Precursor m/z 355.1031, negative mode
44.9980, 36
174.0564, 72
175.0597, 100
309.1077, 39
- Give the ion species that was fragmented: [M+Cl]-
- exact_mass_neutral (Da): 320.1336
- Molecular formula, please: C17H18F2N2O2
- double_bond_equivalents: 9
- What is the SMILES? COC(CNC(=O)NCc1ccc(F)cc1)c1cccc(F)c1
- Which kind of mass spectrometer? Orbitrap ID-X
- Which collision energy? NCE 20%
